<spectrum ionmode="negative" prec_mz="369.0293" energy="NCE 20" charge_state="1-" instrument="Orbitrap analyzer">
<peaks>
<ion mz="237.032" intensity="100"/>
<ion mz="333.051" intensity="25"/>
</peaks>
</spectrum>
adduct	[M+Cl]-
neutral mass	334.0599
candidate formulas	C13H13F3N2O3S (0.0 ppm), C9H19ClN2O7S (-0.8 ppm), C18H10N2O5 (+2.8 ppm), C7H14F3N6O2PS (+3.1 ppm), C9H17Cl2FN4O4 (-3.6 ppm); 51 CHNOPSFCl formulas within 5 ppm
formula	C13H13F3N2O3S
precursor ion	C13H13ClF3N2O3S-
fragments	333.051 C13H12F3N2O3S-
smiles	O=S(=O)(CCC(F)(F)F)NCc1cncc(-c2ccco2)c1
